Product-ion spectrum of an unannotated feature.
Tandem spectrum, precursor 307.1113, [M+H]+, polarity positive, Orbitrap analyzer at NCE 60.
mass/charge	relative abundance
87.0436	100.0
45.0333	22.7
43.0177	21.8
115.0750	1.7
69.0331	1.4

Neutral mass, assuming [M+H]+: 307.1113 - 1.0073 = 306.1040 Da.
Taking C15H18N2O3S from the 27 candidates at 5 ppm (+0.7 ppm error, RDBE 8).
Proposed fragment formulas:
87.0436 C4H7O2+, loss of C11H12N2OS
45.0333 C2H5O+, loss of C13H14N2O2S
43.0177 C2H3O+, loss of C13H16N2O2S
Pretty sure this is ethyl 4-[(3-methyl-4-oxo-3,4-dihydroquinazolin-2-yl)sulfanyl]butanoate, C15H18N2O3S, SMILES CCOC(=O)CCCSc1nc2ccccc2c(=O)n1C.
